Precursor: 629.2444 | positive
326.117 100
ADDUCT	[2M+Na]+
FORMULA	C17H18FNO3
INSTRUMENT	Bruker timsTOF Pro 2
COLLISION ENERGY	40 eV
CCS	244.9
